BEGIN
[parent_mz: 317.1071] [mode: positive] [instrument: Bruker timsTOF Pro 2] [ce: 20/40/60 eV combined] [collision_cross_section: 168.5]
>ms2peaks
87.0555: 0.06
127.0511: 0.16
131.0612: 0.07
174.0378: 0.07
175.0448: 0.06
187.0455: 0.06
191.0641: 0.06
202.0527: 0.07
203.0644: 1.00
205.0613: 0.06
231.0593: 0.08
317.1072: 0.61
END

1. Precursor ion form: [M+H]+
2. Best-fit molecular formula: C15H16N4O2S
3. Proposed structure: Cc1csc(-c2cccc(NCC(=O)N3CCNC3=O)c2)n1
